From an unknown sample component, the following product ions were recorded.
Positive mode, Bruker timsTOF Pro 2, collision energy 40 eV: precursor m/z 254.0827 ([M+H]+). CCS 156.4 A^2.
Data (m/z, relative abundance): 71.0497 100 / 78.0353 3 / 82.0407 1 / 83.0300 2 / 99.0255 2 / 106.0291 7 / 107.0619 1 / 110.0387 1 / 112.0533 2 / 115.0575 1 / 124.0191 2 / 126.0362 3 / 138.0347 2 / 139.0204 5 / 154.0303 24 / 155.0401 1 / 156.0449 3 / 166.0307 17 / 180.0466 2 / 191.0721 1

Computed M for [M+H]+: 254.0827 - 1.0073 = 253.0754
Elemental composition C12H12FNO4 (+1.5 ppm, RDBE 7), picked from 19 formulas within 10 ppm.
Formulas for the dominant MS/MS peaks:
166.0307 C8H5FNO2+, loss of C4H8O2
156.0449 C10H6NO+, loss of C2H7FO3
154.0303 C7H5FNO2+, loss of C5H8O2
139.0204 C7H4FO2+, loss of C5H9NO2
126.0362 C6H5FNO+, loss of C6H8O3
106.0291 C6H4NO+, loss of C6H9FO3
71.0497 C4H7O+, loss of C8H6FNO3
What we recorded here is 4-fluoro-3-[(2S)-oxolane-2-amido]benzoic acid, with formula C12H12FNO4 and SMILES O=C(O)c1ccc(F)c(NC(=O)C2CCCO2)c1.
Why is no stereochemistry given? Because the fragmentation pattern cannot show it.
